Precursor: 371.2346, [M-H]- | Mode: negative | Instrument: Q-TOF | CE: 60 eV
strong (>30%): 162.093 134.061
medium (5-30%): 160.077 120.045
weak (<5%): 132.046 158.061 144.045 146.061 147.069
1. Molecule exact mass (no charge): 372.2413
2. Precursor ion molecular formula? C22H31N2O3-
3. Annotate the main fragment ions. 162.093 C10H12NO-, 160.077 C10H10NO-, 134.061 C8H8NO-, 132.046 C8H6NO-, 120.045 C7H6NO-
4. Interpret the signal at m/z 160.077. C10H10NO-
5. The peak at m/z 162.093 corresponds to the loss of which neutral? C12H19NO2
6. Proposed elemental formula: C22H32N2O3
7. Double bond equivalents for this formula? 8
8. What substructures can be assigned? amide; phenol; benzene ring
9. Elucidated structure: CC1CCN(C(=O)C2CCC(NC(=O)C(C)(C)C)CC2)c2c(O)cccc21
